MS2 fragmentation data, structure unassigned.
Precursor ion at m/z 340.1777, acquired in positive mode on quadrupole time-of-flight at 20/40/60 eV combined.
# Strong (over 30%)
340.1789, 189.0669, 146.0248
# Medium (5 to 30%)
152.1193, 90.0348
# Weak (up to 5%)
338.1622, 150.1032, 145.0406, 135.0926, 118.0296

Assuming [M+H]+, what neutral mass results? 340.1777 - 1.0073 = 339.1704 Da.
Mass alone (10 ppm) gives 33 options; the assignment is C18H21N5O2, error +2.6 ppm, RDBE 11.
Assigned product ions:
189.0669 C10H9N2O2+, loss of C8H13N3
152.1193 C8H14N3+, loss of C10H8N2O2
145.0406 C8H5N2O+, loss of C10H17N3O
90.0348 C6H4N+, loss of C12H18N4O2
Suggested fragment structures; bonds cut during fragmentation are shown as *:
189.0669 *c1nc2ccccc2c(=O)n1CCO
152.1193 *N1CCC(c2ncc[nH]2)CC1
145.0406 *c1nc2ccccc2c(=O)n1*
These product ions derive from c1(N2CCC(c3ncc[nH]3)CC2)nc2ccccc2c(=O)n1CCO, molecular formula C18H21N5O2.
